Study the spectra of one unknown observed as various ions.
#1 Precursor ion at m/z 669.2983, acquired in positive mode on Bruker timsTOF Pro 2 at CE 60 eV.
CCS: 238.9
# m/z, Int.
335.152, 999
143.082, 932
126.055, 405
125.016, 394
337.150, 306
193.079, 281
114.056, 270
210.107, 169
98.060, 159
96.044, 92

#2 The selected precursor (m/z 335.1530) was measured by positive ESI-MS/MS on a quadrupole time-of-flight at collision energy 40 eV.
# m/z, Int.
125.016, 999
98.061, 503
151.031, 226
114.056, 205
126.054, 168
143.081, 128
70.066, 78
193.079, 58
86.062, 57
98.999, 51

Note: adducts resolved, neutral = 334.1455 from 669.2983 as [2M+H]+; 334.1457 from 335.1530 as [M+H]+.
Q: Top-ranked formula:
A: C18H23ClN2O2
Q: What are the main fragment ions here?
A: from the [M+H]+ precursor, 151.031 C9H8Cl+, 126.054 C6H8NO2+, 125.016 C7H6Cl+, 114.056 C5H8NO2+, 98.061 C5H8NO+
Q: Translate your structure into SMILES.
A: O=C1CCC(C(=O)NC2CCCC(c3cccc(Cl)c3)C2)CN1
